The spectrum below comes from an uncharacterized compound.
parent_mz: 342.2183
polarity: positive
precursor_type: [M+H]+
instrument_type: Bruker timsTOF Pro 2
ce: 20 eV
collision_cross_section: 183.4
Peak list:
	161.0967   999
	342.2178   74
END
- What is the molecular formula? C20H27N3O2
- What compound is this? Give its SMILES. CCn1ccnc1C1OCCC1NCc1ccc2c(c1)CC(C)(C)O2
- Record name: (2S,3S)-N-[(2,2-dimethyl-2,3-dihydro-1-benzofuran-5-yl)methyl]-2-(1-ethyl-1H-imidazol-2-yl)oxolan-3-amine
